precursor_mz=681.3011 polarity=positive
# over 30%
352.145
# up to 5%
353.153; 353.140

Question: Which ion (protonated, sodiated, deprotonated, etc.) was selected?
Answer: [2M+Na]+
Question: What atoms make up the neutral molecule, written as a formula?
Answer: C15H21F2N3O3
Question: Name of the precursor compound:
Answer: 1-{2-[1-(difluoromethyl)-3,5-dimethyl-1H-pyrazol-4-yl]acetamido}cyclohexane-1-carboxylic acid
Question: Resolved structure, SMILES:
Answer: Cc1nn(C(F)F)c(C)c1CC(=O)NC1(C(=O)O)CCCCC1
Question: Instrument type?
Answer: Bruker timsTOF Pro 2
Question: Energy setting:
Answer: stepped 20/40/60 eV
Question: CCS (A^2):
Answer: 244.9
